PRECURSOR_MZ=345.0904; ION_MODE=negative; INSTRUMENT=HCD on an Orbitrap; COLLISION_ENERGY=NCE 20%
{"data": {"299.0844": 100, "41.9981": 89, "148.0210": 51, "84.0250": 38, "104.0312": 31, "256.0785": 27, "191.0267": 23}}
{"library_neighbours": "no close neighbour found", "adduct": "[M+HCOO]-", "formula": "C13H14F2N2O4", "diagnostic_ions": "41.9981 = cyanate", "groups": "amide; alcohol; carbamate; benzene ring", "smiles": "NC(=O)C(F)(F)C1(O)CN(C(=O)OCc2ccccc2)C1"}
